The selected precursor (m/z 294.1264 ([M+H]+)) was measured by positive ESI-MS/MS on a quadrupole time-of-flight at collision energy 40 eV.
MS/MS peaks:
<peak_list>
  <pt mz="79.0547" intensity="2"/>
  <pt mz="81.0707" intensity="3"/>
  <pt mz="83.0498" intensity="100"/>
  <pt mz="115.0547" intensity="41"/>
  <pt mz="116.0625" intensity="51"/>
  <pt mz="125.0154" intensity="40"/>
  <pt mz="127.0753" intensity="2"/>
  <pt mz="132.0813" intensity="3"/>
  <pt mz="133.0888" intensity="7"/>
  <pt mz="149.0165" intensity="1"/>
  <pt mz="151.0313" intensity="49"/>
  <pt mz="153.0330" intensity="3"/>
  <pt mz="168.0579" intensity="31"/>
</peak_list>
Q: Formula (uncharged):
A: C16H20ClNO2
Q: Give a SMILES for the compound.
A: C1(CC(=O)NC2CC2c2ccc(Cl)cc2)CCOCC1
Q: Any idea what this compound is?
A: N-[(1R,2S)-2-(4-chlorophenyl)cyclopropyl]-2-(oxan-4-yl)acetamide
